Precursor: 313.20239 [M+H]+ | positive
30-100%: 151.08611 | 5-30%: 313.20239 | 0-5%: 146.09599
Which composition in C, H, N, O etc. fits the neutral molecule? C18H24N4O
Structural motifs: amide; primary amine; benzene ring; pyrrolidine; pyrazole
Please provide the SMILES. CC(C)c1nn(C)cc1C(=O)N1CC(N)C(c2ccccc2)C1
Instrument: Orbitrap ID-X
CE: 20% (normalized)
